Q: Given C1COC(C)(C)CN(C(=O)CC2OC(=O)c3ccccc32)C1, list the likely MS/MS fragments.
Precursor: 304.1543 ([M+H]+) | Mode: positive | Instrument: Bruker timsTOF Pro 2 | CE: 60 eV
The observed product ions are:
165.0710	2
141.0709	3
133.0294	100	C8H5O2+
131.0501	5	C9H7O+
128.0628	3
115.0551	3	C9H7+
105.0343	50	C7H5O+
103.0549	8	C8H7+
91.0556	3	C7H7+
86.0972	3	C5H12N+
84.0813	9	C5H10N+
82.0658	3	C5H8N+
77.0394	31	C6H5+
